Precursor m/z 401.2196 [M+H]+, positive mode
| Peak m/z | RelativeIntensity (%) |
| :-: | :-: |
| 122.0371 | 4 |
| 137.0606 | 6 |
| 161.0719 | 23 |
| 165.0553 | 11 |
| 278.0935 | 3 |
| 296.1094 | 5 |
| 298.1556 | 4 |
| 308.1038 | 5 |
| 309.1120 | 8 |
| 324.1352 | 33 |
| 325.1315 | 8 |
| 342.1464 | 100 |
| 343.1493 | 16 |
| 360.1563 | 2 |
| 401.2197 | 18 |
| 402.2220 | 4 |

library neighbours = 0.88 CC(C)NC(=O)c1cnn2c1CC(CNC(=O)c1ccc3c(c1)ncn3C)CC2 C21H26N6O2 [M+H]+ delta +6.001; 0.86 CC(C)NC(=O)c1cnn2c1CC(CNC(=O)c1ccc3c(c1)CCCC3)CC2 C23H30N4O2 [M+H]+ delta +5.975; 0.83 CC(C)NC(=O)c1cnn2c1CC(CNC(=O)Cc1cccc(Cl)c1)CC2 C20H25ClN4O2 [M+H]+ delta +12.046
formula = C21H28N4O4
rdbe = 10
smiles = COc1cc(OC)cc(C(=O)NCC2CCn3ncc(C(=O)NC(C)C)c3C2)c1
instrument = Bruker timsTOF Pro 2
collision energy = stepped 20/40/60 eV
ccs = 199.1
